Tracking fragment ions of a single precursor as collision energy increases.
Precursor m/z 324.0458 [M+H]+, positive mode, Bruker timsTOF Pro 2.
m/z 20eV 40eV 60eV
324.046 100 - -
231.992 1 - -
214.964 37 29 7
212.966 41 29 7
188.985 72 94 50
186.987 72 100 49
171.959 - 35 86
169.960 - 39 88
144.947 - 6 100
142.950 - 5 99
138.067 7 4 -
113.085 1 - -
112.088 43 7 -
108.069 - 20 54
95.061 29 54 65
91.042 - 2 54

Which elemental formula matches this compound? C12H14BrN5O. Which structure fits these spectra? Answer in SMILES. C(=O)(NCCc1cn[nH]c1)Nc1ccc(Br)c(C)n1.
